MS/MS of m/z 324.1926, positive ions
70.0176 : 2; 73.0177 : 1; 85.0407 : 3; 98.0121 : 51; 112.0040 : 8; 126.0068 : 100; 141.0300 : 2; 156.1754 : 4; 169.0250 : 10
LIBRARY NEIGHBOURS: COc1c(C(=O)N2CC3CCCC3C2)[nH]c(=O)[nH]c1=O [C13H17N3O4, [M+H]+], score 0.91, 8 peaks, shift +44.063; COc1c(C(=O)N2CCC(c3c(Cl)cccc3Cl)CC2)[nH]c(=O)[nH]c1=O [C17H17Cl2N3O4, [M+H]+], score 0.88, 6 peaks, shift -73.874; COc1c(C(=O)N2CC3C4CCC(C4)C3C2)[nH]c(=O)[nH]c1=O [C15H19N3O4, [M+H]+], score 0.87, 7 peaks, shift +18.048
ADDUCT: [M+H]+
CANDIDATE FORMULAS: C19H24F3N (-2.4 ppm), C16H25N3O4 (+2.5 ppm), C14H22FN7O (-5.1 ppm); 23 CHNOPSFCl formulas within 10 ppm
FORMULA: C16H25N3O4
NAME: 5-methoxy-6-(3,3,5,5-tetramethylazepane-1-carbonyl)-1,2,3,4-tetrahydropyrimidine-2,4-dione
SMILES: COc1c(C(=O)N2CCC(C)(C)CC(C)(C)C2)[nH]c(=O)[nH]c1=O
INSTRUMENT: Bruker timsTOF Pro 2
COLLISION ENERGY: 60 eV
CCS: 176.0
